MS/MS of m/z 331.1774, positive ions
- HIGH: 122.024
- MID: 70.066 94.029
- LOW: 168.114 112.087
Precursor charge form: [M+H]+. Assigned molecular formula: C17H22N4O3. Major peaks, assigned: 168.114 C8H14N3O+, 122.024 C6H4NO2+, 94.029 C5H4NO+, 70.066 C4H8N+. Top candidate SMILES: c1(C(=O)N2CCCC2c2noc(CC)n2)ccc(OC(C)C)nc1. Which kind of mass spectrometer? Bruker timsTOF Pro 2. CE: 40 eV. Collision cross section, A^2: 183.9.
